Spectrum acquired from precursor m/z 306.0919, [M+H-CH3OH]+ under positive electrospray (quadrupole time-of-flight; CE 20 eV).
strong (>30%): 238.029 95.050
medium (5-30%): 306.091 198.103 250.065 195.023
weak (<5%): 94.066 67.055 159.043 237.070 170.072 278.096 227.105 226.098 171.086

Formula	C15H19N3O4S
Groups	methoxy; aniline nitrogen; sulfonamide; benzene ring
Smiles	COC(C)(c1nc(-c2cccc(NS(C)(=O)=O)c2)no1)C1CC1
